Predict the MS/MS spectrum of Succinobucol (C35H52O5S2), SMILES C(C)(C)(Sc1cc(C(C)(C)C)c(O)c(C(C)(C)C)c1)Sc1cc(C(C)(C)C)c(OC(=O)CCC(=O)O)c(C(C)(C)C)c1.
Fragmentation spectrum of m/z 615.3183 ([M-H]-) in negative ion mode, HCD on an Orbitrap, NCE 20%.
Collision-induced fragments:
              m/z    intensidad [%]        asignación
=====================================================
          515.300               100
          277.162                33         C17H25OS-
          237.131                 3         C14H21OS-
          236.123                40         C14H20OS-
